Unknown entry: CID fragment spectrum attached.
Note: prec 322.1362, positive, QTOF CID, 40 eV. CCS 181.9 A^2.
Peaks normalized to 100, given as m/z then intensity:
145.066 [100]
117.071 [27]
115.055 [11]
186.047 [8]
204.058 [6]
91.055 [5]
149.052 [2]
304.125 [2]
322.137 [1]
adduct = [M+H]+
neutral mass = 321.1277
precursor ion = C19H17FN3O+
fragments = 204.058 C10H7FN3O+; 186.047 C10H5FN3+; 145.066 C10H9O+
formula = C19H16FN3O
rdbe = 13
groups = amide, benzene ring, pyrazole, aryl fluoride
smiles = O=C(Nc1c[nH]nc1-c1ccccc1F)c1ccc2c(c1)CCC2
